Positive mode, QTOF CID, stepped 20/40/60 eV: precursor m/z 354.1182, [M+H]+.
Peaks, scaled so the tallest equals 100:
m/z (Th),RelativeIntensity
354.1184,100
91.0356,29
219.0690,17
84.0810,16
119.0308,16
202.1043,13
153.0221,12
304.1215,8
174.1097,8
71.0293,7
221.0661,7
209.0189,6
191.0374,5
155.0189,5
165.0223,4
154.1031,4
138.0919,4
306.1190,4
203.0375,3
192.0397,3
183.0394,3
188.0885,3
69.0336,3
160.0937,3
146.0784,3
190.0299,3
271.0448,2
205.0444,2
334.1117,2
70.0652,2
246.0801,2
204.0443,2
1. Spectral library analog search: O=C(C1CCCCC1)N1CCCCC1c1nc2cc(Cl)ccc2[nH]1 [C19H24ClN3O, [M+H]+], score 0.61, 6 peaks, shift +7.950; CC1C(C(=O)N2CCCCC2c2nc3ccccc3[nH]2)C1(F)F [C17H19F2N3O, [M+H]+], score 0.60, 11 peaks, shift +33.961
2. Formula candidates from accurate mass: C17H18ClF2N3O (+0.8 ppm), C11H21FN5O3PS (+6.4 ppm), C15H26Cl2NO2P (+8.8 ppm), C21H12FN5 (+9.2 ppm); 84 CHNOPSFCl formulas within 10 ppm
3. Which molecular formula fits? C17H18ClF2N3O
4. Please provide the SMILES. CC1(C(=O)N2CCCCC2c2nc3cc(Cl)ccc3[nH]2)CC1(F)F
